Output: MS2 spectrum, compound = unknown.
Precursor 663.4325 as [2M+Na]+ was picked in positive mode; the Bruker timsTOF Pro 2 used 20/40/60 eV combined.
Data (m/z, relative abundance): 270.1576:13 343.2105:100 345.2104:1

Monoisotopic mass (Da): 320.2212
Calculated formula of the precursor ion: C34H56N8NaO4+
Assignment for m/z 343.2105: C17H28N4NaO2+
Anyone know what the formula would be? C17H28N4O2
Resolved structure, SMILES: CNC(=O)CC1(O)CCCN(Cc2ccn(C3CCCC3)n2)C1
